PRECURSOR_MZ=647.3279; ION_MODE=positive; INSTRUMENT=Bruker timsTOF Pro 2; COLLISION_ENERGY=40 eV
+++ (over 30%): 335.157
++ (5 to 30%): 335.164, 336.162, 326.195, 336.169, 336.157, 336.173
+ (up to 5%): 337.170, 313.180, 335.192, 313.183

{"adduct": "[2M+Na]+", "formula": "C16H20N6O", "fragments": "335.157 C16H20N6NaO+"}
